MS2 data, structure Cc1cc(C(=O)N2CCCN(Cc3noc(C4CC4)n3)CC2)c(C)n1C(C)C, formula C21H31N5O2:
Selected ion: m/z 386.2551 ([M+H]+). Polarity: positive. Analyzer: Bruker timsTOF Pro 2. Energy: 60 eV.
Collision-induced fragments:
major (>30%): 122.0603 [C7H8NO+]
moderate (5-30%): 94.0656 [C6H8N+]	164.1073 [C10H14NO+]
CCS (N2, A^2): 199.6
